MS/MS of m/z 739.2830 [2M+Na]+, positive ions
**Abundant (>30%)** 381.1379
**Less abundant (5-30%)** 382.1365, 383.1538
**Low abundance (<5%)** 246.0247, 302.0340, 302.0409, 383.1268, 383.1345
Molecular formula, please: C18H22N4O2S. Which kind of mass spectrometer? Bruker timsTOF Pro 2. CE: 20 eV. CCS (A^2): 255.6.
